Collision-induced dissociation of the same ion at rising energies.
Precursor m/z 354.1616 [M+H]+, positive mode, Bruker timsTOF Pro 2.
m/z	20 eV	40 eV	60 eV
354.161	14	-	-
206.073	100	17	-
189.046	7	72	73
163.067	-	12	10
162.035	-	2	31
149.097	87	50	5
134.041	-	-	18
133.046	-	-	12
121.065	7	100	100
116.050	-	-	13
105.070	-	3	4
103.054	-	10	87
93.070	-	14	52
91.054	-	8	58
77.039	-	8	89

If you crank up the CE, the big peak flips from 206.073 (C10H9FN3O+) to 121.065 (C8H9O+).
Fragmentation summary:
206.073 C10H9FN3O+; 189.046 C10H6FN2O+; 163.067 C9H8FN2+; 149.097 C10H13O+; 121.065 C8H9O+; 116.050 C8H6N+; 103.054 C8H7+; 93.070 C7H9+
Formula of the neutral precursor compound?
C20H20FN3O2
Structure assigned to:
N-[1-(3-ethoxyphenyl)ethyl]-3-(2-fluorophenyl)-1H-pyrazole-4-carboxamide
Structure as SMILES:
CCOc1cccc(C(C)NC(=O)c2c[nH]nc2-c2ccccc2F)c1
